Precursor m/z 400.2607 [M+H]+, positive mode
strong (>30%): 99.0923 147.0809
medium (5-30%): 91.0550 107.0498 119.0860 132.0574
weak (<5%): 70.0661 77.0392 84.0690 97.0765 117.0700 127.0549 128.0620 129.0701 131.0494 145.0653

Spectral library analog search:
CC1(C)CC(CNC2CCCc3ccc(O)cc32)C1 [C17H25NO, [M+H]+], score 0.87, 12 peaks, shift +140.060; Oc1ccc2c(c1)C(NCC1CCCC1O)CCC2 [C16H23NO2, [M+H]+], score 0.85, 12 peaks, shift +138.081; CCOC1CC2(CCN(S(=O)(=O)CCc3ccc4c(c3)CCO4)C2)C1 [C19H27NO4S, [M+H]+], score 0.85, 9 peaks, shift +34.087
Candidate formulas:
C22H38ClNO3 (-1.5 ppm), C23H33N3O3 (+3.1 ppm), C21H35F2N3S (+3.6 ppm), C19H39ClFNO4 (-4.4 ppm), C16H30FN9O2 (+6.9 ppm); 45 CHNOPSFCl formulas within 10 ppm
What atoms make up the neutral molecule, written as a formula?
C23H33N3O3
Q: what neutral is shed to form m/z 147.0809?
C13H23N3O2
Key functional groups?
amide, phenol, tertiary amine, benzene ring, piperazine
Output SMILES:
C1(NC(=O)CN2CCN(C(=O)C3CCCc4c(O)cccc43)CC2)CCCCC1
Assigned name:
N-cyclohexyl-2-[4-(5-hydroxy-1,2,3,4-tetrahydronaphthalene-1-carbonyl)piperazin-1-yl]acetamide
Instrument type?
Bruker timsTOF Pro 2
Which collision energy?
60 eV
CCS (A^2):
209.7
